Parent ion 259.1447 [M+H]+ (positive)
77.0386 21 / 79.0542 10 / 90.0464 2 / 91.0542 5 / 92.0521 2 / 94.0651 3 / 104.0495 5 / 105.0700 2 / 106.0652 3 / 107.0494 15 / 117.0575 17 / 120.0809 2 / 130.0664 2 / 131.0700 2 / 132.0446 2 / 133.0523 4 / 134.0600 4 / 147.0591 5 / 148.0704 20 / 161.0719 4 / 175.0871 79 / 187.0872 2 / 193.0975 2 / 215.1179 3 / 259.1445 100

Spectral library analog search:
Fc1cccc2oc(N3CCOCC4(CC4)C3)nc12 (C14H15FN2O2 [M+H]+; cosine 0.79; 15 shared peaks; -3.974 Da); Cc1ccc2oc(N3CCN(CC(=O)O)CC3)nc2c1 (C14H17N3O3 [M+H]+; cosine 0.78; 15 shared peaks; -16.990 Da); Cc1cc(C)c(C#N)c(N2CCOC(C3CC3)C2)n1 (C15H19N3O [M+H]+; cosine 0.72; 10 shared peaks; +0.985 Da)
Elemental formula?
C15H18N2O2
Characteristic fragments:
77.0386 = phenyl
Which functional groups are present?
benzene ring
2D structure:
Cc1cccc2nc(N3CCOCC4(CC4)C3)oc12
Proposed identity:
8-(7-methyl-1,3-benzoxazol-2-yl)-5-oxa-8-azaspiro[2.6]nonane
Instrument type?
Bruker timsTOF Pro 2
CE:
stepped 20/40/60 eV
Collision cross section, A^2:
158.8
